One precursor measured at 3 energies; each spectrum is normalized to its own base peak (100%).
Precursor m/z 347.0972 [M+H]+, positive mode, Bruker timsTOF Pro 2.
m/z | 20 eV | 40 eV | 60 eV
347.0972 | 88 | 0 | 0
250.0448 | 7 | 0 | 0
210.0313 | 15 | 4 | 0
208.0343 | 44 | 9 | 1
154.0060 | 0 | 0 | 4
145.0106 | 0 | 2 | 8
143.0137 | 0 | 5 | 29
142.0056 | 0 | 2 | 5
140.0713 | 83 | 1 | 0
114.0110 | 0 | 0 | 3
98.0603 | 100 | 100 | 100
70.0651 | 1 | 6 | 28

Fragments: 208.0343 C8H9ClF2NO+, 98.0603 C5H8NO+, 70.0651 C4H8N+
Formula: C15H17ClF2N2O3
Smiles: c1(Cl)cccc(NC(=O)CC2CCCC(=O)N2)c1OCC(F)F
